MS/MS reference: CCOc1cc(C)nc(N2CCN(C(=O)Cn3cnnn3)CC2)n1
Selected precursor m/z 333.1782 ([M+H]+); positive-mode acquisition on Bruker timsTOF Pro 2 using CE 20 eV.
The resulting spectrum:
strong (>30%): 305.1728 333.1790
medium (5-30%): 152.0824 178.0983 180.1138 193.1089 206.1297 207.1262 221.1404 223.1558 229.1089 248.1514
Ion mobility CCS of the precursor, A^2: 170.5
